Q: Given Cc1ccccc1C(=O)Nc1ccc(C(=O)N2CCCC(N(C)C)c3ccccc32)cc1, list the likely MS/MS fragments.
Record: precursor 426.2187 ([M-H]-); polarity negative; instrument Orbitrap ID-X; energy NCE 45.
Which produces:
<mz>209.0849 122.0248 381.1617 426.2176</mz>
<RelativeIntensity>999 567 536 279</RelativeIntensity>
